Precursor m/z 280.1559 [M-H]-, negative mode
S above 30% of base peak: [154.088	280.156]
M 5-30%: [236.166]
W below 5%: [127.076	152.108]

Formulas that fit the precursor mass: C15H23NO4 (+1.7 ppm), C12H24FNO5 (-2.4 ppm), C8H20FN7O3 (+7.2 ppm), C15H24ClN3 (-9.6 ppm); 12 CHNOPSFCl formulas within 10 ppm
Formula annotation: C15H23NO4
What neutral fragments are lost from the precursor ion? CO2 (carbon dioxide) to 236.166
Give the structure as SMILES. O=C(O)C1C2CCCC2CN1C(=O)CCC1CCOC1
Instrument: Bruker timsTOF Pro 2
Collision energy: 20 eV
Collision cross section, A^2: 170.9
